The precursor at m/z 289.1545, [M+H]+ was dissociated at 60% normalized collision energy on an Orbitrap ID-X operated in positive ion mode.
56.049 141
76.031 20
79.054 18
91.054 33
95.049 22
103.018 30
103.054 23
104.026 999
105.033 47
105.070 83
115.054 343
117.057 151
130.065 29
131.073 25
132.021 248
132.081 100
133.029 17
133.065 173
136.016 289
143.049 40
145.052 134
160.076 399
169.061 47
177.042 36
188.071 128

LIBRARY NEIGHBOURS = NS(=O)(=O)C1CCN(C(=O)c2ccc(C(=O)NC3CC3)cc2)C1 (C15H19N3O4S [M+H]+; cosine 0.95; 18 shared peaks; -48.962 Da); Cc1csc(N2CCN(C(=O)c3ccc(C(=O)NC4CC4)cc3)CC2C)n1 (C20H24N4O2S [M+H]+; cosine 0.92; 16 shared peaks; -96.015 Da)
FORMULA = C16H20N2O3
FRAGMENTS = 188.071 C11H10NO2+, 160.076 C10H10NO+, 145.052 C9H7NO+, 132.081 C9H10N+, 132.021 C8H4O2+, 117.057 C8H7N+, 104.026 C7H4O+, 56.049 C3H6N+
DIAGNOSTIC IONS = 105.033 = benzoyl
SMILES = COC1CCN(C(=O)c2ccc(C(=O)NC3CC3)cc2)C1
